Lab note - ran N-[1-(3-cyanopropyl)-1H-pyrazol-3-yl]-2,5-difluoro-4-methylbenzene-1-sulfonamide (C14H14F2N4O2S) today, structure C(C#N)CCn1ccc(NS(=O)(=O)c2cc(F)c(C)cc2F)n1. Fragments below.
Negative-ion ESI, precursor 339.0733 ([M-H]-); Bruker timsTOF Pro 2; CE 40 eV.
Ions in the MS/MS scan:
	127.0367,100 (C7H5F2-)
	190.9979,38 (C7H5F2O2S-)
	251.0175,20
	252.0236,17
	107.0304,15 (C7H4F-)
	187.0555,12
	272.0306,10 (C10H8F2N3O2S-)
	186.0458,5
	206.0105,2 (C7H6F2NO2S-)
Ion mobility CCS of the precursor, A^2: 174.2
